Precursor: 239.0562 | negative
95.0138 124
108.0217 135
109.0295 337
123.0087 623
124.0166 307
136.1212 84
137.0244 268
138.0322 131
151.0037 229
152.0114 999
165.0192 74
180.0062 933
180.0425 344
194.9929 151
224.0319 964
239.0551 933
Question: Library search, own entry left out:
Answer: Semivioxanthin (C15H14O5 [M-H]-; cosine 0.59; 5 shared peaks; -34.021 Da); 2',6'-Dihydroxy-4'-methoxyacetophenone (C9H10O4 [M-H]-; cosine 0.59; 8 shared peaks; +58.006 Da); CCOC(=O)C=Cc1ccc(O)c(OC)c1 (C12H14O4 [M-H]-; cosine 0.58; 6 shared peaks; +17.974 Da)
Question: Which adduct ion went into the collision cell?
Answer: [M-H]-
Question: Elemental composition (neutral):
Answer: C11H12O6
Question: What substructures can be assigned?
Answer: lactone; phenol; alcohol; methoxy; benzene ring
Question: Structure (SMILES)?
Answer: COc1c(O)cc2c(c1O)C(C(C)O)OC2=O
Question: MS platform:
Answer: Orbitrap ID-X, MSn scans merged into one pseudo-MS2
Question: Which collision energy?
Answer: merged NCE 20/30/40/60
